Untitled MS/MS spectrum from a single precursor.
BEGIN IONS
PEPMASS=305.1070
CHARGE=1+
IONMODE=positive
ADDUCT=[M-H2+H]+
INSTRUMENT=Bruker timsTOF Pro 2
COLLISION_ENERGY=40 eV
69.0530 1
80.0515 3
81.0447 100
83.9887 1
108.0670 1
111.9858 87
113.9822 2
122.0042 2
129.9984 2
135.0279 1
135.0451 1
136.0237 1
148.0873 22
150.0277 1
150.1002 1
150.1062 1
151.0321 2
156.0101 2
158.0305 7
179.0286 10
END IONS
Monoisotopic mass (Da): 306.1150. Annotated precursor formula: C14H17N4O2S+. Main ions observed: 179.0286 C8H7N2OS+, 148.0873 C8H10N3+, 111.9858 C4H2NOS+, 81.0447 C4H5N2+. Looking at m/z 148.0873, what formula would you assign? C8H10N3+. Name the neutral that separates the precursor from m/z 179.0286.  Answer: C6H10N2O. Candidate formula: C14H18N4O2S. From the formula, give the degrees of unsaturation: 8. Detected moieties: ester; tertiary amine; pyrrolidine; pyrazole; thiazole. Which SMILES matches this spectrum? CCOC(=O)c1csc(C2CCCN2Cc2cc[nH]n2)n1. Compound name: ethyl 2-{1-[(1H-pyrazol-3-yl)methyl]pyrrolidin-2-yl}-1,3-thiazole-4-carboxylate.
